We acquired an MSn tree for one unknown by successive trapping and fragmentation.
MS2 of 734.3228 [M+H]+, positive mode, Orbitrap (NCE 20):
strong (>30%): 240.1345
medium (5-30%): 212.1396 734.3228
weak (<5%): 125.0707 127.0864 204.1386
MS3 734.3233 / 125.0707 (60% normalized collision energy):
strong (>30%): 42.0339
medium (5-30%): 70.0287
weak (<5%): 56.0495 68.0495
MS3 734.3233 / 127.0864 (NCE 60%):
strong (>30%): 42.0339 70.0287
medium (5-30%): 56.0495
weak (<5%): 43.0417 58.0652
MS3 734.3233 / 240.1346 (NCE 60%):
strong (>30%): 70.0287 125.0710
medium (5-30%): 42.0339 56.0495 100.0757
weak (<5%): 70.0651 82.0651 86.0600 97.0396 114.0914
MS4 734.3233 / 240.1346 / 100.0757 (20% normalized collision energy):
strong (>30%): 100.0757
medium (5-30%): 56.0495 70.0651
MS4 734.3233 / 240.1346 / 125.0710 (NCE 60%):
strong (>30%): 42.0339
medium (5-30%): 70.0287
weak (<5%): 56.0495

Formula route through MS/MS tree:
C40H50Cl2N5O4+, minus C34H41Cl2N3O3 gives C6H9N2O+
C40H50Cl2N5O4+, minus C34H39Cl2N3O3 gives C6H11N2O+
C40H50Cl2N5O4+, minus C29H32Cl2N2O gives C11H18N3O3+, minus C6H8N2O2 gives C5H10NO+
C40H50Cl2N5O4+, minus C29H32Cl2N2O gives C11H18N3O3+, minus C5H9NO2 gives C6H9N2O+
FORMULA	C40H49Cl2N5O4
CLASS	Phenylpropanoids and polyketides / Stilbenes
SMILES	c1cc(C2(C)N(C(=O)N3CCN(CC(=O)N4CCOCC4)CC3)C(c3ccc(C(C)(C)C)cc3OCC)=NC2(C)c2ccc(Cl)cc2)ccc1Cl
